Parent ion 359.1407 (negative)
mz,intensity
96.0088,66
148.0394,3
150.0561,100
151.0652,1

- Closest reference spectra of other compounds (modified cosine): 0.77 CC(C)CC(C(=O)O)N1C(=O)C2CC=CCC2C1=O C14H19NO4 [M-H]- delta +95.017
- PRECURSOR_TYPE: [M-H]-
- Candidate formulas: C16H26Cl2N4O (-1.1 ppm), C12H29N2O6PS (-1.2 ppm), C22H20N2O3 (+1.6 ppm), C13H29ClN2O5S (-1.7 ppm), C18H16N8O (+9.1 ppm); 88 CHNOPSFCl formulas within 10 ppm
- Molecular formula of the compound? C22H20N2O3
- PRECURSOR_FORMULA: C22H19N2O3-
- Structure, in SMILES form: O=C(Nc1ccccc1)c1ccc(CN2C(=O)C3CC=CCC3C2=O)cc1
- Instrument: Bruker timsTOF Pro 2
- Collision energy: 60 eV
- Collision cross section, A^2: 196.7
